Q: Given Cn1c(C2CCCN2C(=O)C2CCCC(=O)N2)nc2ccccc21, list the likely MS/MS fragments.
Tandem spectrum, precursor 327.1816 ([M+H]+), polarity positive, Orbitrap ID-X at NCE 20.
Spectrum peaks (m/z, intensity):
133.0759 49 C8H9N2+
167.1180 102 C9H15N2O+
185.1073 164 C12H13N2+
202.1338 160 C12H16N3+
327.1813 999 C18H23N4O2+
